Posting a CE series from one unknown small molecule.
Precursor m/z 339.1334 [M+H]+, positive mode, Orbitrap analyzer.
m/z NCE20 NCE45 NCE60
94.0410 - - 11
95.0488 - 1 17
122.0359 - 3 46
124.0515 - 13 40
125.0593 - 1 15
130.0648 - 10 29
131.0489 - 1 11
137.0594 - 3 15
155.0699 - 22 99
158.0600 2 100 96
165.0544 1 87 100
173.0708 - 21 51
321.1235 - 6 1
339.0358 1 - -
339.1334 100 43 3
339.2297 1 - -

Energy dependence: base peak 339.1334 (C19H19N2O4+) at low CE -> 165.0544 (C9H9O3+) at high CE.
Fragments	173.0708 C10H9N2O+, 165.0544 C9H9O3+, 158.0600 C10H8NO+, 137.0594 C8H9O2+, 130.0648 C9H8N+, 125.0593 C7H9O2+, 124.0515 C7H8O2+, 122.0359 C7H6O2+
Formula	C19H18N2O4
Smiles	c1c(OC)cc(OC)cc1C(=O)NCc1ccc(-c2ccoc2)nc1
